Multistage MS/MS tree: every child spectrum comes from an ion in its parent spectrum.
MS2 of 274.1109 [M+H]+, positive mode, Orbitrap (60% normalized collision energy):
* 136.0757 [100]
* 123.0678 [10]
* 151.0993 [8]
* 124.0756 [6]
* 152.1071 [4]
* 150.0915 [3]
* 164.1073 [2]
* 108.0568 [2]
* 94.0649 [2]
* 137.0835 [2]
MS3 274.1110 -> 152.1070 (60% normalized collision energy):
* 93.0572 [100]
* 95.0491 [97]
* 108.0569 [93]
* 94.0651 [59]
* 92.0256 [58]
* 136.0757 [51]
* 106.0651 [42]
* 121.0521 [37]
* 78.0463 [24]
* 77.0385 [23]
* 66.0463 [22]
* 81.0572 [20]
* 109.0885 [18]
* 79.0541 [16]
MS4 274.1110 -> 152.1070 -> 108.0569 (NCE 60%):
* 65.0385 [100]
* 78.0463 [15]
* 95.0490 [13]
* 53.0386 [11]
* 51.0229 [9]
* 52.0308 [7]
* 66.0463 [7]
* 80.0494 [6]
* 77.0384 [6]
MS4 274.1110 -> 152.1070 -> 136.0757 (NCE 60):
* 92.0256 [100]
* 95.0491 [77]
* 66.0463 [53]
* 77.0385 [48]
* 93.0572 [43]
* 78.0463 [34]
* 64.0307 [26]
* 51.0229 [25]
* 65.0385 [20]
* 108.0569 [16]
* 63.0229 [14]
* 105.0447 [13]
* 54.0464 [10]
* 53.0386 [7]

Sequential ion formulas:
C12H20NO4S+ -(C3H6O3S)-> C9H14NO+ -(C2H6N)-> C7H8O+
C12H20NO4S+ -(C3H6O3S)-> C9H14NO+ -(CH4)-> C8H10NO+
{"formula": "C12H19NO4S", "smiles": "CCN(CCCS(=O)(=O)O)c1cccc(OC)c1"}
